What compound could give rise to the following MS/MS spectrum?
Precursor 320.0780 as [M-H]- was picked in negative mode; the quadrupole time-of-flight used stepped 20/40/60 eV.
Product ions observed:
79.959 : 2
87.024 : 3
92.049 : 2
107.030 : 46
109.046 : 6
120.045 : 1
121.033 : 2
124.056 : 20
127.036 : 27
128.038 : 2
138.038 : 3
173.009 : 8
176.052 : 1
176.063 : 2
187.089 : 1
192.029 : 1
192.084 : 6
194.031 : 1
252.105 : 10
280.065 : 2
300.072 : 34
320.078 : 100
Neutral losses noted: FH (hydrogen fluoride) to 300.072
Predicted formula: C13H17F2NO4S
Annotated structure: Cc1cc(F)c(S(=O)(=O)NCC2CCC(CO)O2)c(F)c1
